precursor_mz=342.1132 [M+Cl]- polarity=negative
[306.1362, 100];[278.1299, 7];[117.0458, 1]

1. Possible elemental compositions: C11H22ClF4N3 (-0.1 ppm), C9H19ClFN9 (+0.7 ppm), C17H17N5O (+1.6 ppm), C17H25NS2 (+3.1 ppm), C15H22N3O2P (-3.8 ppm); 11 CHNOPSFCl formulas within 5 ppm
2. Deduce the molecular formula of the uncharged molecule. C17H17N5O
3. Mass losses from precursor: ClH (hydrogen chloride) to 306.1362
4. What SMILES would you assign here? CC(C)c1ccc(NC(=O)c2cccc(-n3cnnn3)c2)cc1
5. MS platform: Orbitrap ID-X
6. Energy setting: 20% (normalized)
